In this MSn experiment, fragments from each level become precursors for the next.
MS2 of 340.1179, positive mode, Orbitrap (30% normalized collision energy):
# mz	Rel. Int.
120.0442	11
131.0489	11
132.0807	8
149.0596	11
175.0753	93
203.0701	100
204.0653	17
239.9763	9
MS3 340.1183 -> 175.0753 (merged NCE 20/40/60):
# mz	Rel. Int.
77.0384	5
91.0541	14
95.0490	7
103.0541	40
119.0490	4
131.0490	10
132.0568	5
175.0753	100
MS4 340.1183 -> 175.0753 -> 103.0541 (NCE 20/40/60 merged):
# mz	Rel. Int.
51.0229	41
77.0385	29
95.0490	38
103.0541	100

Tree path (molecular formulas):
C19H18NO5+ -(C8H7NO3)-> C11H11O2+ -(C3H4O2)-> C8H7+
What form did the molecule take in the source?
[M+H]+
What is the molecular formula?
C19H17NO5
Structure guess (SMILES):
O=C(O)c1ccc(NC(=O)C2CC2c2ccc3c(c2)OCCO3)cc1
